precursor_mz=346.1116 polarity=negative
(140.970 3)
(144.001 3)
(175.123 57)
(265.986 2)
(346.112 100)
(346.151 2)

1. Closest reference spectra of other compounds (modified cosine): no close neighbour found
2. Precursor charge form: [M-H]-
3. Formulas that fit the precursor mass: C21H18ClN3 (-0.1 ppm), C11H15F6N5O (+2.3 ppm), C11H27ClN3O3PS (-3.0 ppm), C19H22FNS2 (+3.2 ppm), C18H19ClFN3O (-3.4 ppm); 37 CHNOPSFCl formulas within 5 ppm
4. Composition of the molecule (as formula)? C18H19ClFN3O
5. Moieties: aniline nitrogen; urea; benzene ring; piperazine; aryl fluoride; aryl chloride
6. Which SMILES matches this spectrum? Cc1ccccc1N1CCN(C(=O)Nc2ccc(F)c(Cl)c2)CC1
7. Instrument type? Orbitrap ID-X
8. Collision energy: NCE 20
